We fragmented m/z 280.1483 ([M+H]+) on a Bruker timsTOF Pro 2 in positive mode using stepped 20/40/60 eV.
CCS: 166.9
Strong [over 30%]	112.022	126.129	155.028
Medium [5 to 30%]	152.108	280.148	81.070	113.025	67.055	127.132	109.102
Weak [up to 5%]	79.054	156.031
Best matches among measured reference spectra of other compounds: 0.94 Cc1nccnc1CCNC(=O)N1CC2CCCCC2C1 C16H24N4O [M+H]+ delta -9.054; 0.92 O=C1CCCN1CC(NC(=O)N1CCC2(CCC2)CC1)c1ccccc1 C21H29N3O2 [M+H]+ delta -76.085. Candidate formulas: C14H21N3OS (+1.8 ppm), C11H19F6N (-4.1 ppm), C19H18FN (-4.7 ppm), C13H26ClNOS (-4.8 ppm), C15H22NO2P (+7.9 ppm); 17 CHNOPSFCl formulas within 10 ppm. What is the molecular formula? C14H21N3OS. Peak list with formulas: 155.028 C6H7N2OS+; 126.129 C8H16N+; 112.022 C5H6NS+. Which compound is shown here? N-[1-(1,3-thiazol-2-yl)ethyl]-7-azaspiro[3.5]nonane-7-carboxamide. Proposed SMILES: CC(NC(=O)N1CCC2(CCC2)CC1)c1nccs1.
